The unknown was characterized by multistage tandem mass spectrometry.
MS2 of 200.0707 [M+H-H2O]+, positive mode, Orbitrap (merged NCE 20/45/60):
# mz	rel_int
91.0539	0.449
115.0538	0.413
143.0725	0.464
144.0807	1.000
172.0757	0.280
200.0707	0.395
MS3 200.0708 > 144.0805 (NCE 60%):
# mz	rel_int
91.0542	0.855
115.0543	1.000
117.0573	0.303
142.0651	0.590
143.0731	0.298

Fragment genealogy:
C12H10NO2+ -(C2O2)-> C10H10N+
MolecularFormula: C12H11NO3
Enter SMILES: [nH]1cc(C(=O)O)c(=O)c2cc(C)cc(C)c12
